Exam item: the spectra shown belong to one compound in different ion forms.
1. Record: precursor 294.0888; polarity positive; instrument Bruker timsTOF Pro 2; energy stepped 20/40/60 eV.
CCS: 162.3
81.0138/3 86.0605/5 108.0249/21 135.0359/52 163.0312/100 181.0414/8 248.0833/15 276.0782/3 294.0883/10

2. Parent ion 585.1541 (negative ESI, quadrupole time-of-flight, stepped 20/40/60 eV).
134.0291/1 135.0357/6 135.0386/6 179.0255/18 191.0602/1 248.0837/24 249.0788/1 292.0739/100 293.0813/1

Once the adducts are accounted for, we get 293.0815 from 294.0888 as [M+H]+; 293.0807 from 585.1541 as [2M-H]-.
FORMULA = C13H12FN3O4
FRAGMENTS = from the [M+H]+ precursor, 248.0833 C12H11FN3O2+, 163.0312 C8H4FN2O+, 135.0359 C7H4FN2+, 86.0605 C4H8NO+
SMILES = O=C(O)C1COCCN1C(=O)c1cc(F)cc2[nH]cnc12
